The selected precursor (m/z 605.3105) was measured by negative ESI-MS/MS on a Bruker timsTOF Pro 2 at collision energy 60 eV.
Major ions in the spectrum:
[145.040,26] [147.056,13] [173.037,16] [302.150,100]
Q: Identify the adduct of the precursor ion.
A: [2M-H]-
Q: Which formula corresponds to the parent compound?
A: C16H21N3O3
Q: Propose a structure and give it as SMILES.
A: O=C(Cn1c(=O)[nH]c2ccccc21)NC1CCC(CO)CC1
